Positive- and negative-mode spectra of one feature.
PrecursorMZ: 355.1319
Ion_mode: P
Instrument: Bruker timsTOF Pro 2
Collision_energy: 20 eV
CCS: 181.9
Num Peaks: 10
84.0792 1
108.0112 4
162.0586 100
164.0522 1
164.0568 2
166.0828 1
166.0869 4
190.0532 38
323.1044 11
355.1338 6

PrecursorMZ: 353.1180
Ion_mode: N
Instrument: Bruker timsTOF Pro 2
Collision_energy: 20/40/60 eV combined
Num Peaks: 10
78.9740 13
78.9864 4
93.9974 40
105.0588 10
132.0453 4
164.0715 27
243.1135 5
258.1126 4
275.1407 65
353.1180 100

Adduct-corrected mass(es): 354.1246 from 355.1319 as [M+H]+, 354.1253 from 353.1180 as [M-H]-.
{"formula": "C16H22N2O5S", "fragments": "from the [M+H]+ precursor, 323.1044 C15H19N2O4S+; 190.0532 C7H12NO3S+; 166.0869 C9H12NO2+; 162.0586 C6H12NO2S+; 108.0112 C2H6NO2S+", "smiles": "COC(=O)c1cccc(NC(=O)C2CCN(S(C)(=O)=O)CC2)c1C"}
